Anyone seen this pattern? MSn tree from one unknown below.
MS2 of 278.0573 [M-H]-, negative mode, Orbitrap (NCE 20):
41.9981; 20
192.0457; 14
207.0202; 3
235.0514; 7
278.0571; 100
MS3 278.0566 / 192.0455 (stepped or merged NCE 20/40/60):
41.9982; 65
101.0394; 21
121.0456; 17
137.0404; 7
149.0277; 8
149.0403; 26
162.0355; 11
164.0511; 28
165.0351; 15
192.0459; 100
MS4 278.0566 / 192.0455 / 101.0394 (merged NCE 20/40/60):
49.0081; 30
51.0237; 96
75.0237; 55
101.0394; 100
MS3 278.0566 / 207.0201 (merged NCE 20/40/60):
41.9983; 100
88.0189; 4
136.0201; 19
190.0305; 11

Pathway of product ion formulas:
C12H9FN3O4-, minus C2H2N2O2 gives C10H7FNO2-, minus C2H2FNO2 gives C8H5-
C12H9FN3O4-, minus FH6NO2 gives C12H3N2O2-
Formula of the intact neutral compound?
C12H10FN3O4
Chemotaxonomic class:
Azolidines / Imidazolidines
Candidate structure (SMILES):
NC(=O)C1CC2(NC(=O)NC2=O)c2cc(F)ccc2O1
Chemical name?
Fidarestat
